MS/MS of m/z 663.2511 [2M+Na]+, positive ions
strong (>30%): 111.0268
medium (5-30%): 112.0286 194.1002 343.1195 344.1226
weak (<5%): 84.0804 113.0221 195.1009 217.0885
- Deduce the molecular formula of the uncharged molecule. C15H20N4O2S
- Identify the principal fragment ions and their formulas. 194.1002 C11H16NS+, 111.0268 C6H7S+
- Canonical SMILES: COC(=O)c1cn(C2CCN(Cc3ccc(C)s3)CC2)nn1
- Compound: methyl 1-{1-[(5-methylthiophen-2-yl)methyl]piperidin-4-yl}-1H-1,2,3-triazole-4-carboxylate
- Instrument: Bruker timsTOF Pro 2
- Energy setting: 60 eV
- Collision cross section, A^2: 280.3
